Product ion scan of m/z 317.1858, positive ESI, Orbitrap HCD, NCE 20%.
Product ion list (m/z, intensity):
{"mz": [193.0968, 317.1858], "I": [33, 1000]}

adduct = [M+H]+
neutral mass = 316.1787
candidate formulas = C18H24N2O3 (-0.5 ppm), C8H22F2N8O3 (+0.7 ppm), C15H28ClF3O (+1.4 ppm), C13H27F3N2OS (-3.5 ppm); 14 CHNOPSFCl formulas within 5 ppm
formula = C18H24N2O3
rdbe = 8
smiles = CN1CCOc2ccc(NC(=O)CCC3CCCC3)cc2C1=O
